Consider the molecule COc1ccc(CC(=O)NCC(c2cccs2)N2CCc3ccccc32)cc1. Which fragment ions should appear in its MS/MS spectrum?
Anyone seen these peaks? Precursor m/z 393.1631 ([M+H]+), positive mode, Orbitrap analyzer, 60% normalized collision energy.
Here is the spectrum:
strong (>30%): 121.0645 [C8H9O+] 126.0369 [C6H8NS+]
medium (5-30%): 93.0570 [C6H7N+] 99.0260 [C5H7S+]
weak (<5%): 97.0103 [C5H5S+]
